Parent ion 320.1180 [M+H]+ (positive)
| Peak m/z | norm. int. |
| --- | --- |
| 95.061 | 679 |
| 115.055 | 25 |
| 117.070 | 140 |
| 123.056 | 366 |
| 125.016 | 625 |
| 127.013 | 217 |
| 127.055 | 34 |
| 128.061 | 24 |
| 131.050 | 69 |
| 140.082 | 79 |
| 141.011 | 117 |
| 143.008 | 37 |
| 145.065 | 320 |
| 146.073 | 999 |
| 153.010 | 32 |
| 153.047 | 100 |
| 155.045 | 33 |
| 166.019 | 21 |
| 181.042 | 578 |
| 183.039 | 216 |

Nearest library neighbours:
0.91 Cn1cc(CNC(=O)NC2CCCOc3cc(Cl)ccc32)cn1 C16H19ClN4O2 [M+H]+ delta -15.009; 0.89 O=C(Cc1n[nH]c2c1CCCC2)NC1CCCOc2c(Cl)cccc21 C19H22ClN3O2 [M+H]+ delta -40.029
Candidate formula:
C16H18ClN3O2
Determine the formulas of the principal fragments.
181.042 C10H10ClO+; 145.065 C10H9O+; 125.016 C7H6Cl+; 123.056 C6H7N2O+; 95.061 C5H7N2+
Predicted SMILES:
Cc1cc(CC(=O)NC2CCCOc3cc(Cl)ccc32)n[nH]1
Instrument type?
Bruker timsTOF Pro 2
Which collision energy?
40 eV
Collision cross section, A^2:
181.3
